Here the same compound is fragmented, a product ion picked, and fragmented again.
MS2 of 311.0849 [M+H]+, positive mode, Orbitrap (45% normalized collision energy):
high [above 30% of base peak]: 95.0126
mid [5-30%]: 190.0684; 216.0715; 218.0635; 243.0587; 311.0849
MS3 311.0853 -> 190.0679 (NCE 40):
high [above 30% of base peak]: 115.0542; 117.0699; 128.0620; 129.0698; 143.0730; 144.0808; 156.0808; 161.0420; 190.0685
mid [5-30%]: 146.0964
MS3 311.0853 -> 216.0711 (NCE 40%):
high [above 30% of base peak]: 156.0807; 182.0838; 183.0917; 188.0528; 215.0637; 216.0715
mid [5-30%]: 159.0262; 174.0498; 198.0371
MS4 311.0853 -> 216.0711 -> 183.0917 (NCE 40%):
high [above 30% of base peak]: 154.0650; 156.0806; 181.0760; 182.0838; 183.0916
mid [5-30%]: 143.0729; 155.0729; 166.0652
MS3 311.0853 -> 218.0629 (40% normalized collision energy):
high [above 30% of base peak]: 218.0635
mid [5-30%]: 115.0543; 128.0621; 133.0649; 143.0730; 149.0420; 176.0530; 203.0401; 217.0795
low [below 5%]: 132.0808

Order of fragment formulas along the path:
C17H15N2O2S+ -(C5H3O2)-> C12H12N2S+ -(HS)-> C12H11N2+
Neutral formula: C17H14N2O2S
Connectivity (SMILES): Cn1c2c(sc1=NC(=O)c1ccco1)CCc1ccccc1-2
